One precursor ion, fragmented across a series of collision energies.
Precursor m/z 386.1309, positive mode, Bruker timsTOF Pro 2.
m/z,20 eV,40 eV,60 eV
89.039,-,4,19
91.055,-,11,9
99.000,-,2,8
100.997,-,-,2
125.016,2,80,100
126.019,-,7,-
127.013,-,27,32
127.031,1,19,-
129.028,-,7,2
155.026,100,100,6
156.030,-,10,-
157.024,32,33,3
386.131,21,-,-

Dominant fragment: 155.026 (C8H8ClO+) at low energy, 125.016 (C7H6Cl+) at high energy.
adduct: [M+H]+
formula: C17H24ClN3O3S
smiles: CCN(CC)S(=O)(=O)c1c(C)nn(Cc2c(Cl)cccc2OC)c1C
